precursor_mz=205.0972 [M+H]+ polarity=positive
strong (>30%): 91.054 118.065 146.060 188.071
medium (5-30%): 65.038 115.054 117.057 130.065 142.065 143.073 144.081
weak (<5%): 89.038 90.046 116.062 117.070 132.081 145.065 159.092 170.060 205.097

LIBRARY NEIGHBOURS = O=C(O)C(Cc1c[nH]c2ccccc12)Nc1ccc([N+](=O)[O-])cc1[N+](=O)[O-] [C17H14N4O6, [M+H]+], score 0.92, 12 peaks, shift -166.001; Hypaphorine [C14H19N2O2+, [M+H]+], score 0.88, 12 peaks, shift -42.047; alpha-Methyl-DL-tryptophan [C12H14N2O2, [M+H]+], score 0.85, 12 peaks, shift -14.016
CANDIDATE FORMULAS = C11H12N2O2 (+0.2 ppm), C6H13ClN6 (+4.4 ppm)
FORMULA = C11H12N2O2
PRECURSOR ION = C11H13N2O2+
FRAGMENTS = 188.071 C11H10NO2+, 118.065 C8H8N+, 115.054 C9H7+
DIAGNOSTIC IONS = 159.092 = tryptophan immonium; 130.065 = indolylmethyl (quinolinium)
CLASS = Indolyl carboxylic acids and derivatives
NAME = D-Tryptophan
SMILES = NC(Cc1c[nH]c2ccccc12)C(=O)O
REPORTED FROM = Atractylodes lancea, Solanum lycopersicum, Caenorhabditis elegans, Pisum sativum, among others
INSTRUMENT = Orbitrap ID-X, MSn scans merged into one pseudo-MS2
COLLISION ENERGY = merged NCE 15/20/40/60
